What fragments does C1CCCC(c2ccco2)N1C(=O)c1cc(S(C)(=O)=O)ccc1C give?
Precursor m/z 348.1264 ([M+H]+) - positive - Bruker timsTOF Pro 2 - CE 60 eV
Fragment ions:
above 30% of base peak | 107.049
5-30% | 169.032 / 77.039 / 90.046 / 197.028 / 79.054 / 91.054 / 89.039
below 5% | 78.047 / 81.033 / 135.081 / 94.042 / 115.055 / 117.070
Collision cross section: 181.0
